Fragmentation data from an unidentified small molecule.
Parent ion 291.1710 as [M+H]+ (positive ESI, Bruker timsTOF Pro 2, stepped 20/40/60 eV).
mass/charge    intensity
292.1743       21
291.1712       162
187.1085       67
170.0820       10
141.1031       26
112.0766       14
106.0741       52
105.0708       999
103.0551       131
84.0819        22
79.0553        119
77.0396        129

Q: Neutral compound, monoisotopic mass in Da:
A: 290.1630
Q: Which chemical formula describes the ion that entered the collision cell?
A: C16H23N2O3+
Q: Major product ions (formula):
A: 187.1085 C8H15N2O3+, 105.0708 C8H9+, 103.0551 C8H7+, 79.0553 C6H7+, 77.0396 C6H5+
Q: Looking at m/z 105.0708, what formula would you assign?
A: C8H9+
Q: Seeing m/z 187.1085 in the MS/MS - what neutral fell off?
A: C8H8
Q: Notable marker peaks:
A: 77.0396 = phenyl
Q: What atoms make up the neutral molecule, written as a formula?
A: C16H22N2O3
Q: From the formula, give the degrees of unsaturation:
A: 7
Q: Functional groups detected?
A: amide, benzene ring, pyrrolidine
Q: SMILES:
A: C(COCC(=O)N1CC(C)C(C(N)=O)C1)c1ccccc1
